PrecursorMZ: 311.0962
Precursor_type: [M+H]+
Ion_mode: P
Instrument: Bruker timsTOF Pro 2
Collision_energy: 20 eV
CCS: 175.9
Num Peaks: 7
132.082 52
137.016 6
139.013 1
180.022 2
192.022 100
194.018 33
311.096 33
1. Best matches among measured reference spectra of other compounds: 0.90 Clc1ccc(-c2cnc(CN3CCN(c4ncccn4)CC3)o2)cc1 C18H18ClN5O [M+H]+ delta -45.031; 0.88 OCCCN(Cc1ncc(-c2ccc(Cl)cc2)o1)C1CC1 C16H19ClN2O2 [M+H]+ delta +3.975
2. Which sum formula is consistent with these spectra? C15H16ClFN2O2
3. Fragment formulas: 192.022 C10H7ClNO+; 132.082 C6H11FNO+
4. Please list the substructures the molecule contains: alcohol; tertiary amine; benzene ring; pyrrolidine; aryl chloride
5. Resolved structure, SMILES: OCC1CC(F)CN1Cc1ncc(-c2cccc(Cl)c2)o1
6. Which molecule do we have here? [(2S,4S)-1-{[5-(3-chlorophenyl)-1,3-oxazol-2-yl]methyl}-4-fluoropyrrolidin-2-yl]methanol
